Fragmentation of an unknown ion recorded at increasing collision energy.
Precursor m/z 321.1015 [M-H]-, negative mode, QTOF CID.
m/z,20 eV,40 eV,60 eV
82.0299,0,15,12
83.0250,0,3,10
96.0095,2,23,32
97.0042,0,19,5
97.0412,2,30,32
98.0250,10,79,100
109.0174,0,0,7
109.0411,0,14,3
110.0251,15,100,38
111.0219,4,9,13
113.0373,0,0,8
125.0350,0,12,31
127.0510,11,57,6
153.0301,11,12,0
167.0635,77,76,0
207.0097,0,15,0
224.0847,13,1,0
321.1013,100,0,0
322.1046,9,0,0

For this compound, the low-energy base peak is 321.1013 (C16H18ClN2O3-) and the high-energy base peak is 98.0250 (C4H4NO2-).
- Composition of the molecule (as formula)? C16H19ClN2O3
- SMILES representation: c1ccc(Cl)cc1C(C(=O)N1CC2(CNC(=O)O2)C1)C(C)C
